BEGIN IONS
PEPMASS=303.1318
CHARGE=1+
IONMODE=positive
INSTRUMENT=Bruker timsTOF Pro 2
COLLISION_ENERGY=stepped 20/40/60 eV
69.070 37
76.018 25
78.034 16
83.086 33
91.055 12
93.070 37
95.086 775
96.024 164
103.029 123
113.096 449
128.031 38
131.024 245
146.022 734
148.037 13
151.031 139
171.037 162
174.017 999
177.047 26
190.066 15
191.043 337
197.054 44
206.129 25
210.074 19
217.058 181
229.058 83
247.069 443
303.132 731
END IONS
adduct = [M+H]+
formula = C14H17F3N2O2
smiles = CC1(C)CC(NC(=O)c2cccnc2C(F)(F)F)CCO1
name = N-(2,2-dimethyloxan-4-yl)-2-(trifluoromethyl)pyridine-3-carboxamide
